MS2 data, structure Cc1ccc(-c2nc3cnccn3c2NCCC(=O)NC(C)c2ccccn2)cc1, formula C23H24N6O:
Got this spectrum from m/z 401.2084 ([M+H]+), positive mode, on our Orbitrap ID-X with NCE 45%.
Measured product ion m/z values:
97.0392/5.2
106.0396/9.3
106.0647/40.6
123.0912/7.9
162.0658/3.8
184.0754/3.8
196.0866/32.8
198.1022/100.0
224.1058/4.7
225.1135/4.4
237.1133/79.1
279.1240/5.6
